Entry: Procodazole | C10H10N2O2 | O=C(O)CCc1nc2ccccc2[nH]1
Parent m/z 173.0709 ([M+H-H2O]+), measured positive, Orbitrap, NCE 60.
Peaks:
dominant (above 30% of base peak): [92.0497,104.0497,131.0609 [C8H7N2+]]
intermediate (5-30%): [55.0179 [C3H3O+],65.0386,95.0493,119.0608 [C7H7N2+],145.0767 [C9H9N2+]]
minor (below 5%): [77.0386 [C6H5+]]
